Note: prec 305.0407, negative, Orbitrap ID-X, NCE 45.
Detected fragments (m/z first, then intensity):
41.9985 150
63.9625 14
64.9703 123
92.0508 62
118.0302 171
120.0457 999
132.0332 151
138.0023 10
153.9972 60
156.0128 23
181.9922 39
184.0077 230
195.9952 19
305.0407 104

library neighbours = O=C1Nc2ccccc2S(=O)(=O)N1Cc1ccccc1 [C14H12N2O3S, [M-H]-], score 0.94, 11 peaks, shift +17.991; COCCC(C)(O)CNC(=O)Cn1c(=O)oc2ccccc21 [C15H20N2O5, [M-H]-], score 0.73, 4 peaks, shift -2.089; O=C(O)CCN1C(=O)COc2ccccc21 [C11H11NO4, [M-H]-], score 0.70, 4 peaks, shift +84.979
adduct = [M-H]-
formula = C14H11FN2O3S
fragments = 184.0077 C7H6NO3S-; 153.9972 C6H4NO2S-; 132.0332 C7H4N2O-; 120.0457 C7H6NO-; 118.0302 C7H4NO-; 92.0508 C6H6N-; 64.9703 HO2S-; 41.9985 CNO-
diagnostic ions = 41.9985 = cyanate
smiles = O=C1Nc2ccccc2S(=O)(=O)N1Cc1ccc(F)cc1
